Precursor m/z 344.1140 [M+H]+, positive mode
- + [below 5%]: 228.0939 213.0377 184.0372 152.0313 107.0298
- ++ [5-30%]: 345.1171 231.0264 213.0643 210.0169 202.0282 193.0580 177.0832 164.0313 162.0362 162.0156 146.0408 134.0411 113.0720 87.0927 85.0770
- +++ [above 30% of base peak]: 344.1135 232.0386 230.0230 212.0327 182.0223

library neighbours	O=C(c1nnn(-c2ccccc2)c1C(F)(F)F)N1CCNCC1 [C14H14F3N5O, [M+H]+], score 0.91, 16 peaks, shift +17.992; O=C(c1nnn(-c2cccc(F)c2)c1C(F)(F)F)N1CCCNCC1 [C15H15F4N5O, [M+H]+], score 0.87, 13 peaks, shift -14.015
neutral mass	343.1056
candidate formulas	C14H13F4N5O (+3.2 ppm), C13H18ClN5O4 (+5.8 ppm), C11H20ClF2N5OS (+6.4 ppm), C10H20Cl2FN7O (-6.8 ppm), C11H19F6NO2S (+7.7 ppm); 68 CHNOPSFCl formulas within 10 ppm
formula	C14H13F4N5O
fragments	113.0720 C5H9N2O+, 87.0927 C4H11N2+, 85.0770 C4H9N2+
groups	amide, secondary amine, benzene ring, piperazine, trifluoromethyl, aryl fluoride
smiles	c1cccc(-n2nnc(C(=O)N3CCNCC3)c2C(F)(F)F)c1F
instrument	Bruker timsTOF Pro 2
collision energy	20/40/60 eV combined
ccs	177.3
